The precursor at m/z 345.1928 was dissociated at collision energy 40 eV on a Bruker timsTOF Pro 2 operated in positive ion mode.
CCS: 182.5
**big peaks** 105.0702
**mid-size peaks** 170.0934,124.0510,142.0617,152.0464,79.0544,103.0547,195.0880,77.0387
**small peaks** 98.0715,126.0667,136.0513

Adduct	[M+H]+
Candidate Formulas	C18H24N4O3 (+2.0 ppm), C14H28F3N2O2P (+4.3 ppm), C10H29ClN8OS (-5.3 ppm), C18H24F4N2 (-5.9 ppm), C13H30FN2O5P (-6.1 ppm); 43 CHNOPSFCl formulas within 10 ppm
Formula	C18H24N4O3
Fragments	170.0934 C7H12N3O2+, 152.0464 C6H6N3O2+, 142.0617 C5H8N3O2+, 124.0510 C5H6N3O+, 105.0702 C8H9+
Smiles	CCOC(=O)c1cnn(C)c1NC(=O)CN(C)C(C)c1ccccc1
Name	ethyl 1-methyl-5-{2-[methyl(1-phenylethyl)amino]acetamido}-1H-pyrazole-4-carboxylate
